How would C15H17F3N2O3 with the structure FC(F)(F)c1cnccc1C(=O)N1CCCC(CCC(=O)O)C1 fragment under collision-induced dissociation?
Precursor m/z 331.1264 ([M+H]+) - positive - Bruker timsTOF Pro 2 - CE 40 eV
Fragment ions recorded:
+++ [above 30% of base peak]	148.038 174.017
++ [5-30%]	96.081 146.022 156.103 269.089
+ [below 5%]	95.086 138.092
CCS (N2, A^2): 168.5
